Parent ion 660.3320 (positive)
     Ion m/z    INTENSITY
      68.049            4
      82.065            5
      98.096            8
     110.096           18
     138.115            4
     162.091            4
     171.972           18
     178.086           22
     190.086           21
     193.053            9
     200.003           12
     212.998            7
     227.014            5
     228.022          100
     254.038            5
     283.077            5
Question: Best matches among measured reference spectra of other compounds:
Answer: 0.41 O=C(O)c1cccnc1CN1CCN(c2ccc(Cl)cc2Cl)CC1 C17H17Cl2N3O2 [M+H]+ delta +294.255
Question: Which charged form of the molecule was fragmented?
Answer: [M+H]+
Question: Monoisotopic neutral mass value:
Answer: 659.3257
Question: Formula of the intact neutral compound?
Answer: C36H51Cl2N3O4
Question: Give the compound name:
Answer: Aripiprazole lauroxil
Question: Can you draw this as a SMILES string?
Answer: CCCCCCCCCCCC(=O)OCN1C(=O)CCc2ccc(OCCCCN3CCN(c4cccc(Cl)c4Cl)CC3)cc21
Question: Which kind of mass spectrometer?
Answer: Orbitrap ID-X
Question: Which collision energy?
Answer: 60% (normalized)
